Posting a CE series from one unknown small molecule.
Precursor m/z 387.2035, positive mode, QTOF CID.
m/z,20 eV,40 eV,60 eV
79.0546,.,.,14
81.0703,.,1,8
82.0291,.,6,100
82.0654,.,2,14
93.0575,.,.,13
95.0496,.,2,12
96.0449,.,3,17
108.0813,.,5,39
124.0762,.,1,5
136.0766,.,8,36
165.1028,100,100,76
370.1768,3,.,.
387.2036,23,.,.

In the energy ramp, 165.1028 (C9H13N2O+) starts as the base peak and 82.0291 (C4H4NO+) ends as it.
{"adduct": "[M+H]+", "formula": "C20H26N4O4", "smiles": "COc1ccccc1N(CCC(N)=O)C(=O)CN1CCCC1c1cc(C)no1", "name": "3-[N-(2-methoxyphenyl)-2-[2-(3-methyl-1,2-oxazol-5-yl)pyrrolidin-1-yl]acetamido]propanamide"}
